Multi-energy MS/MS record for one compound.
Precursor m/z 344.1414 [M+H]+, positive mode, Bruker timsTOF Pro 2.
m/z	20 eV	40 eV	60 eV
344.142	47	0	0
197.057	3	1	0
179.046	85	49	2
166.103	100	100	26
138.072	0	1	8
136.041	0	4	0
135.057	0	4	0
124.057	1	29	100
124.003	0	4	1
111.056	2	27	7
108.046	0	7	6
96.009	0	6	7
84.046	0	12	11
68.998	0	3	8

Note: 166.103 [C10H13FN+] is the top peak at low CE, replaced by 124.057 [C7H7FN+] once the energy is high.
Fragmentation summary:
179.046 C8H7N2O3+; 166.103 C10H13FN+; 124.057 C7H7FN+
Provide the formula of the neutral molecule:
C18H18FN3O3
SMILES:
CC1(C)CN(C(=O)c2c[nH]c(=O)n(C3CC3)c2=O)c2cc(F)ccc21
